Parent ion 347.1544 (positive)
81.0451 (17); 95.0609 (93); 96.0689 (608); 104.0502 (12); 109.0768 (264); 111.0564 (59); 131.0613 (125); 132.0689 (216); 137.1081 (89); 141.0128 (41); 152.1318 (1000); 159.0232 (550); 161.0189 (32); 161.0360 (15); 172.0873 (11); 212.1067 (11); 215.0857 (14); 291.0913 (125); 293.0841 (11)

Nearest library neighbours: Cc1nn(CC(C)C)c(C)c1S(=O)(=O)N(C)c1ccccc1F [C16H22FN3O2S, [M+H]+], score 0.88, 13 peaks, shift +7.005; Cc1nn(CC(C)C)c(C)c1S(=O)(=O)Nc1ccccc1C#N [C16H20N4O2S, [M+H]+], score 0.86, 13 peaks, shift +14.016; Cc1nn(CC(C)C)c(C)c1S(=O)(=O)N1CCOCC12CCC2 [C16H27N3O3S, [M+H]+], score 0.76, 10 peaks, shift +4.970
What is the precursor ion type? [M+H]+
Give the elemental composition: C17H22N4O2S
What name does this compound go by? N-(3-cyanophenyl)-N,3,5-trimethyl-1-(2-methylpropyl)-1H-pyrazole-4-sulfonamide
Resolved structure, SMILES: Cc1nn(CC(C)C)c(C)c1S(=O)(=O)N(C)c1cccc(C#N)c1
Instrument: Bruker timsTOF Pro 2
Energy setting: 40 eV
CCS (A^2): 178.0
